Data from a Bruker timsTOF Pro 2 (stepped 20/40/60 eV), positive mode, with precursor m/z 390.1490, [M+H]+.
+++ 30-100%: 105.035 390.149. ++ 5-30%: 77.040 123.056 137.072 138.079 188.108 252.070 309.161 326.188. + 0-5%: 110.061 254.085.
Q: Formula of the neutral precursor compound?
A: C19H23N3O4S
Q: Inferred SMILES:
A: C1CCN(C(=O)c2ccccc2)CC1S(=O)(=O)NCc1ccnc(OC)c1
